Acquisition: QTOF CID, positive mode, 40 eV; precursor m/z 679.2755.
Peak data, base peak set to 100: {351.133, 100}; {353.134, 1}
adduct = [2M+Na]+
formula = C18H20N2O4
precursor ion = C36H40N4NaO8+
fragments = 351.133 C18H20N2NaO4+
